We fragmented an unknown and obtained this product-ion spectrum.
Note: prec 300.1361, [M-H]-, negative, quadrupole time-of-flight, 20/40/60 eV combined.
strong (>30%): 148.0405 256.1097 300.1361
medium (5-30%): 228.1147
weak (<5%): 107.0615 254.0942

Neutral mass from [M-H]-: 300.1361 + 1.0073 = 301.1434 Da.
Mass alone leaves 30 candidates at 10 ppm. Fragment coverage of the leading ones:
C9H19N9OS +0.2 ppm, 100%
C16H19N3O3 +2.4 ppm, 100%
C14H24NO4P -3.0 ppm, 100%
Tie-break: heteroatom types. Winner C16H19N3O3 (+2.4 ppm, RDBE 9); runner-up C9H19N9OS needs more element kinds.
Assign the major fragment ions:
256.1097 C14H14N3O2-, loss of C2H4O
228.1147 C13H14N3O-, loss of C3H4O2
148.0405 C8H6NO2-, loss of C8H12N2O
107.0615 C6H7N2-, loss of C10H11NO3
Bond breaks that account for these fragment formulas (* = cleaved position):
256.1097 *Oc1cc(C)cc(NC(=O)c2cc(C)nc(C)n2)c1
148.0405 *Oc1cc(C)cc(NC(*)=O)c1
107.0615 *c1cc(C)nc(C)n1
All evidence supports C16H19N3O3 with the connectivity Cc1cc(NC(=O)c2cc(C)nc(C)n2)cc(OCCO)c1.
